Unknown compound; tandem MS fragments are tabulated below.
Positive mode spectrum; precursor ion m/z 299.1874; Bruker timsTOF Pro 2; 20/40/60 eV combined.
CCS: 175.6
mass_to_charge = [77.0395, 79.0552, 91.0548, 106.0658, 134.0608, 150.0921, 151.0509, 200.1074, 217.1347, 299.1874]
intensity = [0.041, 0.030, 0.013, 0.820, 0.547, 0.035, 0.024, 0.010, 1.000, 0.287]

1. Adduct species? [M+H]+
2. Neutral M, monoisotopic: 298.1794
3. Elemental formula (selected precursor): C17H23N4O+
4. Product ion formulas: 217.1347 C13H17N2O+, 134.0608 C8H8NO+, 106.0658 C7H8N+, 79.0552 C6H7+, 77.0395 C6H5+
5. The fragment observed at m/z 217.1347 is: C13H17N2O+
6. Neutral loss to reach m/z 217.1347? C4H6N2
7. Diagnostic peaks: 77.0395 = phenyl
8. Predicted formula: C17H22N4O
9. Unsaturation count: 9
10. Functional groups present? amide, tertiary amine, benzene ring, piperidine, pyrazole
11. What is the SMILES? Cc1cnn(C2CCCN(Cc3ccc(C(N)=O)cc3)C2)c1
